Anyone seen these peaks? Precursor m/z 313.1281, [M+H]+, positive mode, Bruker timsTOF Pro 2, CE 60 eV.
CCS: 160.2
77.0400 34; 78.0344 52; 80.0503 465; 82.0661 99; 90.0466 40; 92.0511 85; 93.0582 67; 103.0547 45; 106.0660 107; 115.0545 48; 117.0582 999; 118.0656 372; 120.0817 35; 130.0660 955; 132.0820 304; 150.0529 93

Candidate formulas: C9H21N4O6P (+3.1 ppm), C14H15F3N4O (+3.3 ppm), C13H26Cl2N2S (+4.6 ppm), C13H25FO3S2 (-6.7 ppm); 43 CHNOPSFCl formulas within 10 ppm. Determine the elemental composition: C14H15F3N4O. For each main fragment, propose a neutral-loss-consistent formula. 118.0656 C8H8N+, 115.0545 C9H7+, 103.0547 C8H7+, 82.0661 C5H8N+, 78.0344 C5H4N+. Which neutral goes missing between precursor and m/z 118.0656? C6H8F3N3O. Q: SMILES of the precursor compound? FC(F)(F)Cc1noc(CN2CCCC2c2cccnc2)n1.
